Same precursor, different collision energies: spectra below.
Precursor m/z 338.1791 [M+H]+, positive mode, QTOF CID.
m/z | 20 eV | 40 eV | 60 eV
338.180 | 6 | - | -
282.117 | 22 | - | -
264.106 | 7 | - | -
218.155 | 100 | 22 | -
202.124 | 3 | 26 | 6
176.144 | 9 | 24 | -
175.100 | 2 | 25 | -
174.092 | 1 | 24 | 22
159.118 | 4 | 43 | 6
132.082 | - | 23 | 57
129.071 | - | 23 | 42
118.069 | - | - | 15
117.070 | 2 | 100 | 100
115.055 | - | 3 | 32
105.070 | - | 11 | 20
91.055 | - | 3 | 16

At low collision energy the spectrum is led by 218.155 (C14H20NO+); at high energy, 117.070 (C9H9+) takes over.
formula: C18H27NO3S
smiles: CCCC1c2ccccc2CCN1C(=O)CS(=O)(=O)C(C)(C)C
name: 2-(2-methylpropane-2-sulfonyl)-1-(1-propyl-1,2,3,4-tetrahydroisoquinolin-2-yl)ethan-1-one
